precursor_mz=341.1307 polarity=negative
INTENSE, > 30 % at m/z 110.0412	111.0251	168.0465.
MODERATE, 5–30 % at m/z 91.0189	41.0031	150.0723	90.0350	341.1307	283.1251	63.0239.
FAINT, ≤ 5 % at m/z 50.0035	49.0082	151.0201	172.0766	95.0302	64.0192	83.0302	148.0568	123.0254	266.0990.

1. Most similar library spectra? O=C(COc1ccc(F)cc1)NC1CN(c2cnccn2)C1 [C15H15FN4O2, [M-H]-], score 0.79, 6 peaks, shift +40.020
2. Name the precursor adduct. [M-H]-
3. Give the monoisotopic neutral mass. 342.1380
4. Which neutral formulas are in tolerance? C19H19FN2O3 (0.0 ppm), C16H23ClF4O (+1.8 ppm), C11H23FN4O5S (+1.9 ppm), C14H20ClFN6O (+2.5 ppm); 34 CHNOPSFCl formulas within 5 ppm
5. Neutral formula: C19H19FN2O3
6. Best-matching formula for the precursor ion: C19H18FN2O3-
7. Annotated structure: C1CC(NC(=O)COc2ccc(F)cc2)C(c2ccccc2)NC1=O
8. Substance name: rac-2-(4-fluorophenoxy)-N-[(2R,3S)-6-oxo-2-phenylpiperidin-3-yl]acetamide
9. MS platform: Orbitrap ID-X, MSn scans merged into one pseudo-MS2
10. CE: stepped or merged NCE 20/30/40/60
